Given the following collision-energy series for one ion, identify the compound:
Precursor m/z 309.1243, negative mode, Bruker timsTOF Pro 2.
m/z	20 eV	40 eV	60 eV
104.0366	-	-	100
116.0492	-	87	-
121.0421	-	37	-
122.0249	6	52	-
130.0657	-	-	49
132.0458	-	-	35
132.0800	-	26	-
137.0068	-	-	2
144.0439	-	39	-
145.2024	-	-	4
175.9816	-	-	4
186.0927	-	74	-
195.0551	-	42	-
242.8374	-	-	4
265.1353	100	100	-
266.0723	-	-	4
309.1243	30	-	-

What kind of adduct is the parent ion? [M-H]-
What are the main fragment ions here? 265.1353 C17H17N2O-; 195.0551 C12H7N2O-; 186.0927 C12H12NO-; 144.0439 C9H6NO-; 132.0800 C9H10N-; 132.0458 C8H6NO-; 130.0657 C9H8N-; 122.0249 C6H4NO2-
Elemental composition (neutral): C18H18N2O3
2D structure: O=C(O)c1cncc(C(=O)N2CCCCCc3ccccc32)c1
